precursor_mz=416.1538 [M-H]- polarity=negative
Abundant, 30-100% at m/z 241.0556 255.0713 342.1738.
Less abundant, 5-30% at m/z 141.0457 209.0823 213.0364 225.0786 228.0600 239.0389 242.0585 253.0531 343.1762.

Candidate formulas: C13H26F6N3O3P (-1.2 ppm), C15H33ClN3O4PS (-1.7 ppm), C23H23N5OS (-3.0 ppm), C14H28FN3O8S (+7.1 ppm); 129 CHNOPSFCl formulas within 10 ppm
Formula: C23H23N5OS
Q: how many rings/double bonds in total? 15
Structural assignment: Cc1cc(C)c(NC(=O)CSc2nc(C)nc3c2cnn3-c2ccccc2)c(C)c1
Which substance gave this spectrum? 2-({6-methyl-1-phenyl-1H-pyrazolo[3,4-d]pyrimidin-4-yl}sulfanyl)-N-(2,4,6-trimethylphenyl)acetamide
Which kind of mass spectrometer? Bruker timsTOF Pro 2
Which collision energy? 40 eV
Collision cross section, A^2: 209.6
